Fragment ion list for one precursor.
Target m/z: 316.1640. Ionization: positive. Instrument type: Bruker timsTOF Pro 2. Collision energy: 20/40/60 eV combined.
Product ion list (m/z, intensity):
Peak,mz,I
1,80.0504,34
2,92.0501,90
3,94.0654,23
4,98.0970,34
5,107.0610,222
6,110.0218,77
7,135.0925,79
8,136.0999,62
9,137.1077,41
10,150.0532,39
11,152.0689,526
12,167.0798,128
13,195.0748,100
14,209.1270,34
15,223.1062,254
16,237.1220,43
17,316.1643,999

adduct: [M+H]+
neutral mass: 315.1558
precursor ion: C15H21F3N3O+
formula: C15H20F3N3O
groups: lactam, tertiary amine, pyridine, trifluoromethyl
smiles: CCN(Cc1ccccn1)C1CCCN(CC(F)(F)F)C1=O
name: 3-{ethyl[(pyridin-2-yl)methyl]amino}-1-(2,2,2-trifluoroethyl)piperidin-2-one
